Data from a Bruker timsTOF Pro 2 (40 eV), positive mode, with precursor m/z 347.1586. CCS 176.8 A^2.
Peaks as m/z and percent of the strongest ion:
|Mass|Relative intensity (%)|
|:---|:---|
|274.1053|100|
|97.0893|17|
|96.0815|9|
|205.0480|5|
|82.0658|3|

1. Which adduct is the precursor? [M+H]+
2. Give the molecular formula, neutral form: C16H21F3N2O3
3. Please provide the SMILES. CN(C)C(=O)C1CCCN1CCOc1ccc(OC(F)(F)F)cc1
